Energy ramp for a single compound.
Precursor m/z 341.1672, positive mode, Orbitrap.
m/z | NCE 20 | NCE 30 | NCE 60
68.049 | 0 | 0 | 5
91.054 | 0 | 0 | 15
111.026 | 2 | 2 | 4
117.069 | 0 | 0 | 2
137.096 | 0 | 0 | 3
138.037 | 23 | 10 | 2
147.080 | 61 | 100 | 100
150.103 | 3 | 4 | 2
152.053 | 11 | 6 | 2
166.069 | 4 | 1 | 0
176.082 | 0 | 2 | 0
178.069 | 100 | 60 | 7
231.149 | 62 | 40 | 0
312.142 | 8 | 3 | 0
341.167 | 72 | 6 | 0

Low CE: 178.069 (C10H12NS+) most intense. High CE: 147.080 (C10H11O+) most intense.
{"adduct": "[M+H]+", "fragments": "231.149 C14H19N2O+; 178.069 C10H12NS+; 152.053 C8H10NS+; 147.080 C10H11O+; 138.037 C7H8NS+; 91.054 C7H7+", "formula": "C20H24N2OS", "smiles": "CCCc1ccc(C(=O)N2CC(N3CCc4sccc4C3)C2)cc1"}
